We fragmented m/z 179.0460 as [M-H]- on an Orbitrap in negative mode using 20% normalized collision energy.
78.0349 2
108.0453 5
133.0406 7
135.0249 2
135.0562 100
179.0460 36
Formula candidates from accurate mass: C6H10F2N2S (0.0 ppm), C8H8N2O3 (-1.2 ppm). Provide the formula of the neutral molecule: C8H8N2O3. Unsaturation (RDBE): 6. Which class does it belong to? Carboxylic acids and derivatives / Amino acids, peptides, and analogues. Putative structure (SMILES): O=C(O)CNC(=O)c1cccnc1. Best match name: Nicotinuric acid.
